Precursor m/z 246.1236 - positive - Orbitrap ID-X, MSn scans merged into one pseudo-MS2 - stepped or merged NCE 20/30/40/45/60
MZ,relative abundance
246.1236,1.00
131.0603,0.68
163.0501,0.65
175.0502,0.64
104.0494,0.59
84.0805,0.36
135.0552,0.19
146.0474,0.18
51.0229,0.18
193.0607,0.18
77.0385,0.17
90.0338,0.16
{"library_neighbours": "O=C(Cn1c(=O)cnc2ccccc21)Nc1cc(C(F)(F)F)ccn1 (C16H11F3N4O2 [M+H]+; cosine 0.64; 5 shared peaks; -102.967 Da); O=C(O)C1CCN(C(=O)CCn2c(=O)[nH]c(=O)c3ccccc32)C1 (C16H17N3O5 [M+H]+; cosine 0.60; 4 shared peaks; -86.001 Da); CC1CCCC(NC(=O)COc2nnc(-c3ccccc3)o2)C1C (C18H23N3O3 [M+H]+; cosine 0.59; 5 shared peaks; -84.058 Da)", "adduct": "[M+H]+", "neutral_mass": "245.1164", "formula": "C13H15N3O2", "fragments": "175.0502 C9H7N2O2+; 163.0501 C8H7N2O2+; 135.0552 C7H7N2O+; 131.0603 C8H7N2+; 84.0805 C5H10N+", "neutral_losses": "C4H9N (pyrrolidine) to 175.0502", "smiles": "C1CCCN1Cc1cn2cccc(C(=O)O)c2n1"}
